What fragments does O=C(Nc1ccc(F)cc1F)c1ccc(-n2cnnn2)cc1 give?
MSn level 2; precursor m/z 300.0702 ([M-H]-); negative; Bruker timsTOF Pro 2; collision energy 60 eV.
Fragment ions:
[88.0201, 175] [89.0037, 69] [115.0306, 313] [116.0392, 70] [117.0461, 401] [136.0209, 237](C7H3FNO-) [142.0411, 1000] [152.0382, 117]
